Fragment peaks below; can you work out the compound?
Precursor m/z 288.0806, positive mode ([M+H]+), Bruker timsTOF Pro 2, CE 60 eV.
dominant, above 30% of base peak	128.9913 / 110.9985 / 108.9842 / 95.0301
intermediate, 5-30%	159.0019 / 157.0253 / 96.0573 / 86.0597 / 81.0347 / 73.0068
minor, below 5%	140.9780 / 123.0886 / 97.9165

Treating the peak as [M+H]+ leaves a neutral of 288.0806 - 1.0073 = 287.0733 Da.
Against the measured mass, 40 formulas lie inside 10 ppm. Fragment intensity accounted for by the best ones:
C11H14FN3O3S -2.3 ppm, 93%
C13H15ClFNO3 +3.0 ppm, 94%
C12H15FNO4P +3.7 ppm, 94%
No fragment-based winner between C13H15ClFNO3 and C12H15FNO4P; C13H15ClFNO3 is assigned (+3.0 ppm, RDBE 6).
Breaking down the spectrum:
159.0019 C7H5ClFO+, loss of C6H11NO2
128.9913 C6H3ClF+, loss of C7H13NO3
110.9985 C6H4Cl+, loss of C7H12FNO3
108.9842 C6H2Cl+, loss of C7H14FNO3
96.0573 C6H8O+, loss of C7H8ClFNO2
95.0301 C6H4F+, loss of C7H12ClNO3
86.0597 C4H8NO+, loss of C9H8ClFO2
73.0068 C6H+, loss of C7H15ClFNO3
Bond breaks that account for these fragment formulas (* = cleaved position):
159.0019 *COc1ccc(F)c(Cl)c1
128.9913 *c1ccc(F)c(Cl)c1
110.9985 *c1ccc(*)c(Cl)c1
108.9842 *c1ccc(*)c(Cl)c1
Formula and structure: C13H15ClFNO3; CC1(CO)CN(C(=O)COc2ccc(F)c(Cl)c2)C1
